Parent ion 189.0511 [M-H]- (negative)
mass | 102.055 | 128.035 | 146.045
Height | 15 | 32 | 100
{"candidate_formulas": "C9H15ClS (+0.4 ppm), C6H10N2O5 (-3.1 ppm), C7H11FN2OS (+4.0 ppm)", "formula": "C6H10N2O5", "fragments": "146.045 C5H8NO4-, 128.035 C5H6NO3-, 102.055 C4H8NO2-", "class": "Carboxylic acids and derivatives / Amino acids, peptides, and analogues", "groups": "carboxylic acid; urea", "smiles": "NC(=O)NC(CCC(=O)O)C(=O)O", "name": "Carglumic acid", "reported_from": "Homo sapiens, Caenorhabditis elegans", "instrument": "Orbitrap ID-X", "collision_energy": "20% (normalized)"}
